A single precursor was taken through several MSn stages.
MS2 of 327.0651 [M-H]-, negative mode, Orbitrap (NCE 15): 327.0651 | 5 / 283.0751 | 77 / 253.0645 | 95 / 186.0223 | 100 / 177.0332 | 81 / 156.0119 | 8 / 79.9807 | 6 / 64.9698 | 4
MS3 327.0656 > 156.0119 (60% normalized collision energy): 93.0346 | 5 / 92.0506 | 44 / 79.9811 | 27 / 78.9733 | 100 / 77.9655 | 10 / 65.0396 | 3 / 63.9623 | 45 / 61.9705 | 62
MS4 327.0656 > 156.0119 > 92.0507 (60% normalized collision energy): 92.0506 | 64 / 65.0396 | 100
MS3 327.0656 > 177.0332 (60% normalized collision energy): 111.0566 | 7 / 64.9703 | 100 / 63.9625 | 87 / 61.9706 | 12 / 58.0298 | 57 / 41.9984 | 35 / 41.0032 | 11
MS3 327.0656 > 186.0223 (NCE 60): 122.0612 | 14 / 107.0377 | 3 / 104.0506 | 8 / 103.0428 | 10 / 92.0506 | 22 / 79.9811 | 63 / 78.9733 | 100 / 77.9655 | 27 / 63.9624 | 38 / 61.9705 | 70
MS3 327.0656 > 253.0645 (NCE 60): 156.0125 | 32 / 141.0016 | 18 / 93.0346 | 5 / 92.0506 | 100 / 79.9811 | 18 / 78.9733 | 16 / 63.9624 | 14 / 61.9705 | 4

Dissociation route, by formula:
C13H15N2O6S- -(C7H9NO4)-> C6H6NO2S-
C13H15N2O6S- -(C8H6O3)-> C5H9N2O3S-
C13H15N2O6S- -(C6H7NO3)-> C7H8NO3S-
C13H15N2O6S- -(C2H2O3)-> C11H13N2O3S-
- So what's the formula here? C13H16N2O6S
- Any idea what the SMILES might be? S(=O)(=O)(NC1CC(=O)N(C)C1)c1ccc(OC)c(C(=O)O)c1
